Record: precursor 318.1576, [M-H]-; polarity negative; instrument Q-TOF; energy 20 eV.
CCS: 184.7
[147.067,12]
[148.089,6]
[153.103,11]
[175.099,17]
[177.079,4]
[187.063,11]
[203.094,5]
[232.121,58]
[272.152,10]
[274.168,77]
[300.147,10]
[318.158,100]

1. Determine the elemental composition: C15H21N5O3
2. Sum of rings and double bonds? 8
3. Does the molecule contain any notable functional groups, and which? carboxylic acid, amide, pyrazole
4. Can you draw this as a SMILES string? CCCN(CC(=O)O)C(=O)c1cn(C)nc1-c1cnn(CC)c1
